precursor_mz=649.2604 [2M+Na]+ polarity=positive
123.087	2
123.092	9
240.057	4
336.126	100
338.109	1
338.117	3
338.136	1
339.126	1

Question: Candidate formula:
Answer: C16H19N5S
Question: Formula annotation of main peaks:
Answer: 336.126 C16H19N5NaS+; 240.057 C11H11N3NaS+; 123.092 C7H11N2+
Question: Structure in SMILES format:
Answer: Cc1cc(C)n(CCSc2nnc(-c3ccccc3)n2C)n1
Question: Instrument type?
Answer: Bruker timsTOF Pro 2
Question: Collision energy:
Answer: 60 eV
Question: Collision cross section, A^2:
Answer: 246.5
